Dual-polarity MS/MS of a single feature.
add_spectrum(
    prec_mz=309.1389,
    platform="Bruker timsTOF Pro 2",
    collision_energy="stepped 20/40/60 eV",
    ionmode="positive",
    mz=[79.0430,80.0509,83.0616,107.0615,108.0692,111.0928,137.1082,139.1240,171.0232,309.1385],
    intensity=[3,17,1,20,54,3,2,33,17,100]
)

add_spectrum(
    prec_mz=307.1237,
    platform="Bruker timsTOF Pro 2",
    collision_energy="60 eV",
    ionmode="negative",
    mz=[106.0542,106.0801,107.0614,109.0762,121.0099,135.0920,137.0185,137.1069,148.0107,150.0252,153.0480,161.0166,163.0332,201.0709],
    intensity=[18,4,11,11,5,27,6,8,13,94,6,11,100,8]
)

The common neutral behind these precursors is 308.1316 from 309.1389 as [M+H]+, 308.1310 from 307.1237 as [M-H]-.
FORMULA	C14H20N4O2S
FRAGMENTS	from the [M-H]- precursor, 201.0709 C8H13N2O2S-; 135.0920 C8H11N2-; 109.0762 C6H9N2-; 107.0614 C6H7N2-; 106.0542 C6H6N2-
SMILES	CCc1nn(C)c(CC)c1S(=O)(=O)Nc1cnccc1C
